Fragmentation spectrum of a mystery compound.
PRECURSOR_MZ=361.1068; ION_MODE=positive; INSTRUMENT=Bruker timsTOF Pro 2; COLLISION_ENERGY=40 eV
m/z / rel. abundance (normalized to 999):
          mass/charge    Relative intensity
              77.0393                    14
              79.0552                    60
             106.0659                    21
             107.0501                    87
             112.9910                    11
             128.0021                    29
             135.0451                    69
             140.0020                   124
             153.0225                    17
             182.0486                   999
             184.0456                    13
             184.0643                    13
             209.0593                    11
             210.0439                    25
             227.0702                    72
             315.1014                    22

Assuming [M+H]+, what neutral mass results? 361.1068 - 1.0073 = 360.0995 Da.
Formula: C17H17ClN4O3, +1.7 ppm, RDBE 11 (one of 120 candidates at 10 ppm).
Diagnostic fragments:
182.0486 C8H9ClN3+, loss of C9H9NO3
140.0020 C5H3ClN3+, loss of C12H15NO3
135.0451 C8H7O2+, loss of C9H11ClN4O
107.0501 C7H7O+, loss of C10H11ClN4O2
79.0552 C6H7+, loss of C11H11ClN4O3
Substructures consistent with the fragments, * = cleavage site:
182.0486 *c1nc(N2CCCC2)ncc1Cl
135.0451 *C(C(=O)O)c1ccccc1
79.0552 *c1ccccc1
Identified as O=C(NC(C(=O)O)c1ccccc1)c1nc(N2CCCC2)ncc1Cl (molecular formula C17H17ClN4O3).
